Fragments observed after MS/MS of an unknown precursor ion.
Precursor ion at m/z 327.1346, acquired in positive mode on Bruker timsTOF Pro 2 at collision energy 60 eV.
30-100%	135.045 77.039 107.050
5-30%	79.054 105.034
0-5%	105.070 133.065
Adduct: [M+H]+
Neutral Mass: 326.1267
Formula: C18H18N2O4
Smiles: O=C(NCc1ccc2c(c1)OCO2)NCC1Cc2ccccc2O1
